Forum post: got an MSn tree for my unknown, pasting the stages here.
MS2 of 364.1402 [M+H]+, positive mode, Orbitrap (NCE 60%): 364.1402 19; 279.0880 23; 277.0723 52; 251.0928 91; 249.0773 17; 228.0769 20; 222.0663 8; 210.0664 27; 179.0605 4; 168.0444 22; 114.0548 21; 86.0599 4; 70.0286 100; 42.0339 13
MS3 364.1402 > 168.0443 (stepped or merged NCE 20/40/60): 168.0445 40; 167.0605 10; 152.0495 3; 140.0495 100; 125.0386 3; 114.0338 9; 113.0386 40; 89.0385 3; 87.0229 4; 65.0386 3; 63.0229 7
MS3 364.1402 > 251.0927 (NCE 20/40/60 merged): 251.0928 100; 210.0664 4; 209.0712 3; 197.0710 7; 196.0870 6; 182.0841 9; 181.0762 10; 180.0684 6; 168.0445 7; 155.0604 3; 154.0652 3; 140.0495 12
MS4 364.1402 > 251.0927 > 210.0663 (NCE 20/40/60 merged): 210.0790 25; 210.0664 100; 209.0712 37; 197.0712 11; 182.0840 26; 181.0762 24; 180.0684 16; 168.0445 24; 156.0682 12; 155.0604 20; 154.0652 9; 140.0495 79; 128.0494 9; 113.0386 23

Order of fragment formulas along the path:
C19H18N5O3+ -(C5H7NO2)-> C14H11N4O+ -(C2H3N)-> C12H8N3O+
{"formula": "C19H17N5O3", "smiles": "Nc1nc2cc(-c3ccc4ncc(C(=O)N5CCOCC5)n4c3)ccc2o1", "name": "Serabelisib"}
